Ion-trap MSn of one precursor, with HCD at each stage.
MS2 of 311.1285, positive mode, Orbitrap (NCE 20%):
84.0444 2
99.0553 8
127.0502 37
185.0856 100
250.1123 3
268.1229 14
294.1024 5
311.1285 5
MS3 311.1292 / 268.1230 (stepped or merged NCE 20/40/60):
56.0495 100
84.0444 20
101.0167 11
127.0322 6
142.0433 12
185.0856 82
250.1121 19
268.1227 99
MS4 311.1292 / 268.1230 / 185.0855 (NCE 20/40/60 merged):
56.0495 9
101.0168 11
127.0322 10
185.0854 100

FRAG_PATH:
C12H19N6O2S+, minus CHNO gives C11H18N5OS+, minus C4H5NO gives C7H13N4S+
adduct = [M+H]+
formula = C12H18N6O2S
smiles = Cc1nsc(N2CCN(C(=O)C3(NC(N)=O)CC3)CC2)n1
